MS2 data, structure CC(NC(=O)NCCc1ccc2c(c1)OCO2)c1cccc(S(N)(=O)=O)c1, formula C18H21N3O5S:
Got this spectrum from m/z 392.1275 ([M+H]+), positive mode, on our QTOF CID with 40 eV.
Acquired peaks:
strong (>30%): 149.060 [C9H9O2+]
medium (5-30%): 119.050 [C8H7O+] 184.043 [C8H10NO2S+] 91.054 [C7H7+]
weak (<5%): 103.054 [C8H7+]
